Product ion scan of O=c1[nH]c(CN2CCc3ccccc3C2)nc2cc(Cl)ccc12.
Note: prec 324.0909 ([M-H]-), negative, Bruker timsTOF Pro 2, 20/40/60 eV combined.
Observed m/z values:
Large (> 30 %) | 324.0916, 193.0178
Medium (5–30 %) | 192.0095, 157.0410
Small (≤ 5 %) | 220.0283, 191.0023
